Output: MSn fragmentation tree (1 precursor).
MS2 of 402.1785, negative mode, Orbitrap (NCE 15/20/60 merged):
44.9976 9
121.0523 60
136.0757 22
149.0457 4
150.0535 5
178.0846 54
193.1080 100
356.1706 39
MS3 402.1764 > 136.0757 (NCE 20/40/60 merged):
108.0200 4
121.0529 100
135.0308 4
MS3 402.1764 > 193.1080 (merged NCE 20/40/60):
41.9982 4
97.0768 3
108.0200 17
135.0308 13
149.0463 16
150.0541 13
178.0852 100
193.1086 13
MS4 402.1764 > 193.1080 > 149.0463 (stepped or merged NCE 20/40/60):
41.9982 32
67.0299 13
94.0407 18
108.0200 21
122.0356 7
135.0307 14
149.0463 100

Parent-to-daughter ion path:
C19H24N5O5- -(C13H16NO5)-> C6H8N4-
Adduct	[M+HCOO]-
Formula	C18H23N5O3
Smiles	c1(NC(=O)Nc2ccc(OC)cc2C)cnc(OC)nc1N1CCCC1
